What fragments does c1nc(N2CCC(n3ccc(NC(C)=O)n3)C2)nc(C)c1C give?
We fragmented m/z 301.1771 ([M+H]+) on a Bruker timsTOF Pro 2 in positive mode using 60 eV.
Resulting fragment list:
ion 78.033: 20 "C5H4N+" / ion 80.049: 60 / ion 93.045: 13 "C5H5N2+" / ion 107.060: 100 "C6H7N2+" / ion 109.076: 17 "C6H9N2+" / ion 119.060: 10 "C7H7N2+" / ion 124.087: 29 "C6H10N3+" / ion 136.087: 25 "C7H10N3+" / ion 146.072: 9 "C8H8N3+" / ion 147.089: 23 / ion 148.087: 15 "C8H10N3+" / ion 159.092: 14 "C10H11N2+" / ion 160.087: 74 "C9H10N3+" / ion 161.094: 84 / ion 174.102: 39 "C10H12N3+" / ion 176.118: 49 "C10H14N3+"
Ion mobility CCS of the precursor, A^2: 166.3
